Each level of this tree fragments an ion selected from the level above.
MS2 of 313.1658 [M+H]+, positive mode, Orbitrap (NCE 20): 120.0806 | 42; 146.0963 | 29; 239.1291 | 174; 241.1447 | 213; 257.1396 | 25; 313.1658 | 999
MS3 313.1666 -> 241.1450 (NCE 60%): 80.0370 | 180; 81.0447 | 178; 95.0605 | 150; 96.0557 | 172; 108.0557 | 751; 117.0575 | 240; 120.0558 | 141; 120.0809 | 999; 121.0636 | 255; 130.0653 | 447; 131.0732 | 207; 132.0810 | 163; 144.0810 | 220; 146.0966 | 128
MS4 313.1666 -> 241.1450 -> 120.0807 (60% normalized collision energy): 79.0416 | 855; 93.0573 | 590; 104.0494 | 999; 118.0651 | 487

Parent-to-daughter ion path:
C17H21N4O2+ -(C3H4O2)-> C14H17N4+ -(C6H7N3)-> C8H10N+
Which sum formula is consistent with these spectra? C17H20N4O2
Proposed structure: c1(N2CCCC(c3ccncc3)C2)ccnc(C(=O)OCC)n1
